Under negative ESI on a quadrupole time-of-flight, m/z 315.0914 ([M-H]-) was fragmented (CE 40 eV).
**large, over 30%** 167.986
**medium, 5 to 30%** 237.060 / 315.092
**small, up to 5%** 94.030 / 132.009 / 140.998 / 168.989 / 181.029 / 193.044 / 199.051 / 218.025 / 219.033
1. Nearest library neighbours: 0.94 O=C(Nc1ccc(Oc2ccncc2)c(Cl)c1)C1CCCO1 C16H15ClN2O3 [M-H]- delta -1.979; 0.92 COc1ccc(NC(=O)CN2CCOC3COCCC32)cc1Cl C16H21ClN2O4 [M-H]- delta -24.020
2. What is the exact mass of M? 316.0979
3. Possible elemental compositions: C17H17ClN2O2 (+2.6 ppm), C10H19F2N2O5P (-4.1 ppm), C9H22Cl2N6S (-5.4 ppm), C12H14F6N2O (-7.5 ppm), C14H18ClF5 (-9.6 ppm); 59 CHNOPSFCl formulas within 10 ppm
4. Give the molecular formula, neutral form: C17H17ClN2O2
5. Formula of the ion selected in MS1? C17H16ClN2O2-
6. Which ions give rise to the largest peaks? 219.033 C11H8ClN2O-, 167.986 C7H3ClNO2-, 94.030 C5H4NO-
7. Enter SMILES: CC(C(=O)Nc1ccc(Oc2ccncc2)c(Cl)c1)C1CC1
